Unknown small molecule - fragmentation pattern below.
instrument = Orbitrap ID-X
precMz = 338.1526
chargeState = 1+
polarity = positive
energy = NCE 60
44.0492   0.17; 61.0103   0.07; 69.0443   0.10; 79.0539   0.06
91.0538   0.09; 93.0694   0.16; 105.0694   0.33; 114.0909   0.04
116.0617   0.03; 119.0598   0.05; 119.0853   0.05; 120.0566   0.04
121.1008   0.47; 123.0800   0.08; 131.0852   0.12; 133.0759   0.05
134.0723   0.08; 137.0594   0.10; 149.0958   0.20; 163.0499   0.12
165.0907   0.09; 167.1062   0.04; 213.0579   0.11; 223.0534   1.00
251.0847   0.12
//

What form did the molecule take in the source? [M+H]+
Annotated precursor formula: C16H24N3O3S+
Anyone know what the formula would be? C16H23N3O3S
Unsaturation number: 7
SMILES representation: CCOc1ccc(S(=O)(=O)NCCCn2ccnc2)c(C)c1C
